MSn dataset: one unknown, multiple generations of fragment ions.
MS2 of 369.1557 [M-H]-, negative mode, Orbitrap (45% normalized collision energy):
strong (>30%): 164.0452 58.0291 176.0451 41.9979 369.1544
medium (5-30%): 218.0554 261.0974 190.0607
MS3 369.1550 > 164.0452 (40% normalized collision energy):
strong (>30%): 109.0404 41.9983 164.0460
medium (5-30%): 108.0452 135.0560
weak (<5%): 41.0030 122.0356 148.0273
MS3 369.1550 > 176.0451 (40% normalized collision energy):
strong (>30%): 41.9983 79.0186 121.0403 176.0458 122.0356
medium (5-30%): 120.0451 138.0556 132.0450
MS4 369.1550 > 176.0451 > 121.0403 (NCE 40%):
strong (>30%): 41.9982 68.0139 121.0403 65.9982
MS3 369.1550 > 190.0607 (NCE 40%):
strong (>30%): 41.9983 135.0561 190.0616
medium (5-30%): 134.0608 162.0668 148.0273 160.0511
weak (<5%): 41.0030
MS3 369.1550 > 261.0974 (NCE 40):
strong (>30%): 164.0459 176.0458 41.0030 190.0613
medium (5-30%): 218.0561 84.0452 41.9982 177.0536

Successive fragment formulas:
C19H21N4O4- -(C10H13NO2)-> C9H8N3O2-
C19H21N4O4- -(C7H8O)-> C12H13N4O3-
{"formula": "C19H22N4O4", "smiles": "Cc1[nH]c2cc(=O)[nH]n2c(=O)c1CCC(=O)NC(CO)Cc1ccccc1"}
